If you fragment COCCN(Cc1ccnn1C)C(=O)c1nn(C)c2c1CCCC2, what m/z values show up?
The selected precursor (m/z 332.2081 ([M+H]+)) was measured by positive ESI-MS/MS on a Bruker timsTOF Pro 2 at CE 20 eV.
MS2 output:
#M/Z|rel_int
95.0606|100.0
149.1076|6.6
161.0712|3.7
163.0868|12.6
206.1292|3.4
231.1609|42.2
236.1399|36.0
300.1817|2.0
332.2085|11.1
Collision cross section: 185.2
